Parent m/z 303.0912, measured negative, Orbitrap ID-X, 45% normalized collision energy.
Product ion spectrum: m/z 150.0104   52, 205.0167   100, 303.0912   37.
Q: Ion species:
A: [M-H]-
Q: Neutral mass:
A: 304.0979
Q: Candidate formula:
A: C16H17ClN2O2
Q: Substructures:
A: amide, benzene ring, indole, aryl chloride
Q: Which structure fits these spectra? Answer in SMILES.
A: O=C(c1cc2ccc(Cl)cc2[nH]1)N1CC(C2CCOC2)C1
